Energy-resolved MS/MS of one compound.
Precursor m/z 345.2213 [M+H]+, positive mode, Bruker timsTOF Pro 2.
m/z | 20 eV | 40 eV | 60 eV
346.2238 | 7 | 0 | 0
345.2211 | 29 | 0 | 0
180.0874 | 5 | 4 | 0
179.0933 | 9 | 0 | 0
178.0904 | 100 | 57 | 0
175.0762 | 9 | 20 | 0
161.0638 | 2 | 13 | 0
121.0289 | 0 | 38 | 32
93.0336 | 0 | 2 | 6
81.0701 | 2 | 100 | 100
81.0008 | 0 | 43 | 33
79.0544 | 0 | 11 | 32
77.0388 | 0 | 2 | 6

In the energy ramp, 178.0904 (C7H16NO2S+) starts as the base peak and 81.0701 (C6H9+) ends as it.
FRAGMENTS: 178.0904 C7H16NO2S+; 161.0638 C7H13O2S+; 81.0701 C6H9+; 81.0008 CH5O2S+; 79.0544 C6H7+
FORMULA: C17H32N2O3S
SMILES: CCC1CCCCC1CNC(=O)NC1CCC(S(C)(=O)=O)CC1
